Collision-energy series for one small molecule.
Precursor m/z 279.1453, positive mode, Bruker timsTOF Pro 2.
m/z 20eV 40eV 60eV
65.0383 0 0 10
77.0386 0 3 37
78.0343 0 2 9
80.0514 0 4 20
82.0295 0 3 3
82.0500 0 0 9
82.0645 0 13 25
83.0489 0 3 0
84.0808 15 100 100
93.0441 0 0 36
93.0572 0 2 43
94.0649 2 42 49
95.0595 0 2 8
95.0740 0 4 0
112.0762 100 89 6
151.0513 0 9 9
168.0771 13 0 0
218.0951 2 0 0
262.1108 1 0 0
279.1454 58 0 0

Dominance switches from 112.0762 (C6H10NO+) to 84.0808 (C5H10N+) across the collision energy range.
ADDUCT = [M+H]+
FRAGMENTS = 168.0771 C7H10N3O2+, 112.0762 C6H10NO+, 94.0649 C6H8N+, 93.0572 C6H7N+, 93.0441 C5H5N2+, 84.0808 C5H10N+, 82.0645 C5H8N+, 80.0514 C5H6N+
FORMULA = C13H18N4O3
NAME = 2-methoxy-5-(piperidine-4-amido)pyridine-3-carboxamide
SMILES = COc1ncc(NC(=O)C2CCNCC2)cc1C(N)=O
